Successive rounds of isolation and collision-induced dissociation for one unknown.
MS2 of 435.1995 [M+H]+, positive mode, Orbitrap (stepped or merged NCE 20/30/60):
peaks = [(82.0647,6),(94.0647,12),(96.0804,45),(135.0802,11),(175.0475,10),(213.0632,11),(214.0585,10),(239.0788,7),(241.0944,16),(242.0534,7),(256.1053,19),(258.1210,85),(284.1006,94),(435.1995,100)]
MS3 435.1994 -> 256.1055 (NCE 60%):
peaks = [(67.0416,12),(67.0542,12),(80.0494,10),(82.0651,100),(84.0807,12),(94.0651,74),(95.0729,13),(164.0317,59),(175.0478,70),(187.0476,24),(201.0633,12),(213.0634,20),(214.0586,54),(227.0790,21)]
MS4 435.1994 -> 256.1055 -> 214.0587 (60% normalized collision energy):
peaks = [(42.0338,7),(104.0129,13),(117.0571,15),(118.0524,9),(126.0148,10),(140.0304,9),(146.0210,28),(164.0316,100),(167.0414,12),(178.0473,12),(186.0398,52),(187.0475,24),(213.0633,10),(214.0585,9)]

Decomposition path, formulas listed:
C22H26F3N4O2+ -(C10H13NO2)-> C12H13F3N3+ -(C3H6)-> C9H7F3N3+
{"formula": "C22H25F3N4O2", "smiles": "COc1ccc(CCNC(=O)N2CCC3CN(c4ccc(C(F)(F)F)cn4)CC32)cc1"}
